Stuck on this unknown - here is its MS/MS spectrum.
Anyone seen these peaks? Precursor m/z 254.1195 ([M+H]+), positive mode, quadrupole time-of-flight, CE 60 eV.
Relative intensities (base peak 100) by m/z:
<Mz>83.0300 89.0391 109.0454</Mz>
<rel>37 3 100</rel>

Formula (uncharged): C13H16FNO3. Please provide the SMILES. O=C(Cc1cccc(F)c1)NC1(CO)CCOC1.
